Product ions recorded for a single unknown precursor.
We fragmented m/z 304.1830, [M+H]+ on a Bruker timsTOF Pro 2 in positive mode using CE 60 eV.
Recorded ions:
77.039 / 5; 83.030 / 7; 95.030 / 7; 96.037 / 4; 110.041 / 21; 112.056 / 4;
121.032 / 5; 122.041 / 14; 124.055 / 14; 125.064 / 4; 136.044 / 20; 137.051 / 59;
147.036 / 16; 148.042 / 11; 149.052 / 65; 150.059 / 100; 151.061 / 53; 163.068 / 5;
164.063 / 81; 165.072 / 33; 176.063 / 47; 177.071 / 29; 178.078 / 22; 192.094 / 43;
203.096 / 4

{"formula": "C17H22FN3O", "smiles": "Cn1c(N2CCOCC3(CCCC3)C2)nc2ccc(F)cc21", "name": "10-(6-fluoro-1-methyl-1H-1,3-benzodiazol-2-yl)-7-oxa-10-azaspiro[4.6]undecane"}
